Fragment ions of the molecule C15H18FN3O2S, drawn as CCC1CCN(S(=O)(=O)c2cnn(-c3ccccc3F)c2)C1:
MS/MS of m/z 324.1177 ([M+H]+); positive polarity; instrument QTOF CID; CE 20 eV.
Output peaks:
>30%: 324.1189 [C15H19FN3O2S+], 225.0135 [C9H6FN2O2S+]
5-30%: 98.0968 [C6H12N+]
<5%: 254.0399 [C10H9FN3O2S+], 162.0590 [C6H12NO2S+], 122.0406
